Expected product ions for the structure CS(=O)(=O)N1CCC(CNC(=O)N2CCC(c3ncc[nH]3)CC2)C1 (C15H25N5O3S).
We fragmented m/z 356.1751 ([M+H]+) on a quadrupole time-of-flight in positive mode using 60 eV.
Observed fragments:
{"mz_values": [81.045, 106.052, 107.061, 108.068, 119.060, 120.068, 133.076, 135.092, 152.118, 178.098], "intensity_values": [17, 11, 33, 26, 24, 29, 11, 100, 8, 54]}
CCS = 175.7
